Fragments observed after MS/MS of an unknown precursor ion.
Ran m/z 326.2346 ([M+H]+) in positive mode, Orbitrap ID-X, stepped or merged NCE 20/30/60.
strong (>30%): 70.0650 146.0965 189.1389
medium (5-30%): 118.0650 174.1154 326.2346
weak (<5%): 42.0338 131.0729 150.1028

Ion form [M+H]+; neutral M computed as 326.2346 - 1.0073 = 325.2273.
For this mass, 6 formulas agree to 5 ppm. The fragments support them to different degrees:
C16H28FN5O -1.4 ppm, 100%
C19H27N5 +2.1 ppm, 100%
C18H32ClN3 -3.5 ppm, 25%
C11H31N7O2S +4.1 ppm, 23%
C13H29F2N5O2 -4.9 ppm, 23%
Parsimony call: C19H27N5 (+2.1 ppm, RDBE 9) beats C16H28FN5O, which covers the fragments equally but needs more heteroatom kinds.
Major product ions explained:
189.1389 C12H17N2+, loss of C7H11N3
174.1154 C11H14N2+, loss of C8H14N3
150.1028 C8H12N3+, loss of C11H16N2
146.0965 C10H12N+, loss of C9H16N4
131.0729 C9H9N+, loss of C10H19N4
118.0650 C8H8N+, loss of C11H20N4
70.0650 C4H8N+, loss of C15H20N4
Product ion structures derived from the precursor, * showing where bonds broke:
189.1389 *CN1CCN(c2ccccc2C)CC1
174.1154 *N1CCN(c2ccccc2C)CC1
150.1028 *CCc1nnc2n1CCCC2
On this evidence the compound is Dapiprazole (C19H27N5), SMILES Cc1ccccc1N1CCN(CCc2nnc3n2CCCC3)CC1.
Ontology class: Diazinanes / Piperazines
